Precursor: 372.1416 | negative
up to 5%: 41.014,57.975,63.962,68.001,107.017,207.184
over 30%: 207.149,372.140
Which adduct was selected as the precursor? [M-H]-
Molecular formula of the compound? C16H27N3O3S2
Putative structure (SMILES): CCCCC1CCC(C(=O)Nc2nnc(S(=O)(=O)CCC)s2)CC1
Instrument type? Orbitrap ID-X
Which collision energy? NCE 20/30/60 merged
